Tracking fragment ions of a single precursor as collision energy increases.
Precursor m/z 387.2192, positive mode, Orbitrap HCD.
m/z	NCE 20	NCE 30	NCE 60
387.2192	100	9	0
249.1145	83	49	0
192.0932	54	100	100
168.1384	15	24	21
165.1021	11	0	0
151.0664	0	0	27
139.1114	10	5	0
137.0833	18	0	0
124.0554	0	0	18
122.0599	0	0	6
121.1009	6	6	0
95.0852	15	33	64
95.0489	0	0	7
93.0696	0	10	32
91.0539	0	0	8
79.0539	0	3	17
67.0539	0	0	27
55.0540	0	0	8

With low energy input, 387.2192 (C21H28FN4O2+) is the prominent product ion; with high energy input, 192.0932 (C10H11FN3+) is.
In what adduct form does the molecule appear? [M+H]+. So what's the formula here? C21H27FN4O2. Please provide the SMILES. Cc1cc(NC(=O)CNC2CCCC23CCOCC3)n(-c2ccc(F)cc2)n1.
